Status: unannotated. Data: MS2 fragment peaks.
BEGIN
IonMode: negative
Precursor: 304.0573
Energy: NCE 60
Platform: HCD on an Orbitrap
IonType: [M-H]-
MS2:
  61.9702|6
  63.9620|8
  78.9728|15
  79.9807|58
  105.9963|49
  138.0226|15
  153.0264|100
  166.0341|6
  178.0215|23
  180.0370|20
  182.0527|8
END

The [M-H]- assignment implies a neutral mass of 304.0573 + 1.0073 = 305.0646 Da.
Taking C11H13F2N3O3S from the 27 candidates at 5 ppm (0.0 ppm error, RDBE 6).
Explaining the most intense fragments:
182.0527 C8H6F2N3-, loss of C3H6O3S
180.0370 C8H4F2N3-, loss of C3H8O3S
153.0264 C7H3F2N2-, loss of C4H9NO3S
138.0226 C3H8NO3S-, loss of C8H4F2N2
105.9963 C2H4NO2S-, loss of C9H8F2N2O
79.9807 H2NO2S-, loss of C11H10F2N2O
78.9728 HNO2S-, loss of C11H11F2N2O
63.9620 O2S-, loss of C11H12F2N3O
61.9702 NOS-, loss of C11H12F2N2O2
Substructures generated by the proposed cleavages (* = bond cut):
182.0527 *NCc1nc2c(F)c(F)ccc2[nH]1
180.0370 *NCc1nc2c(F)c(F)ccc2[nH]1
153.0264 *c1nc2c(F)c(F)ccc2[nH]1
138.0226 *NS(=O)(=O)CCOC
It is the C11H13F2N3O3S compound drawn as COCCS(=O)(=O)NCc1nc2c(F)c(F)ccc2[nH]1.
